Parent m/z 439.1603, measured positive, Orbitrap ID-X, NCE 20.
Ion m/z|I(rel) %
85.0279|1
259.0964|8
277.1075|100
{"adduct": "[M+H]+", "formula": "C21H26O10", "fragments": "277.1075 C15H17O5+, 259.0964 C15H15O4+", "rdbe": "9", "np_class": "Polyketides; Chromanes", "smiles": "Cc1cc(=O)c2c(O)c3c(cc2o1)OC(C(C)(C)OC1OC(CO)C(O)C(O)C1O)C3", "name": "Monnieriside g", "reported_from": "Cnidium monnieri"}
